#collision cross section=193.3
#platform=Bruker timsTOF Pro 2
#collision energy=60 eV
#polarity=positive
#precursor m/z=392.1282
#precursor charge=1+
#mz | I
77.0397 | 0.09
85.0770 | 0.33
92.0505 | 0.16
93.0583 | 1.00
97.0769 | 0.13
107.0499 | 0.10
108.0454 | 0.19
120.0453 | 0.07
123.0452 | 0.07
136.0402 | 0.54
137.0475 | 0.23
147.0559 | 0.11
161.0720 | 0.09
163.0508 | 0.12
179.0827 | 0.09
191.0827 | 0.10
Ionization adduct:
[M+H]+
What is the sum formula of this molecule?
C18H21N3O5S
Write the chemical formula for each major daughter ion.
136.0402 C7H6NO2+; 93.0583 C6H7N+; 85.0770 C4H9N2+
Any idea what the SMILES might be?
COc1ccc(S(=O)(=O)N2CCN(Cc3ncccc3C(=O)O)CC2)cc1
